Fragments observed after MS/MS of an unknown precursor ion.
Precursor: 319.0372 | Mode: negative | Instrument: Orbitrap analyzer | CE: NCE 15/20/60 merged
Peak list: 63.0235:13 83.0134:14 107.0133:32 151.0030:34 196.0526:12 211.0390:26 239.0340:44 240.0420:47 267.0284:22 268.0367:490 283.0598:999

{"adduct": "[M+Cl]-", "formula": "C16H12O5", "name": "acacetin", "smiles": "COc1ccc(-c2cc(=O)c3c(O)cc(O)cc3o2)cc1"}
